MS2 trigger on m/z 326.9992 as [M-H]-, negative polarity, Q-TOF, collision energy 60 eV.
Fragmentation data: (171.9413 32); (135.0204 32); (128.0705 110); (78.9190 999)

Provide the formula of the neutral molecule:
C12H13BrN2O4
Interpreted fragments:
171.9413 C5H3BrNO-; 135.0204 C6H3N2O2-; 128.0705 C6H10NO2-; 78.9190 Br-
SMILES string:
C1N(C(=O)c2c[nH]c(=O)c(Br)c2)CCC1(C)C(=O)O
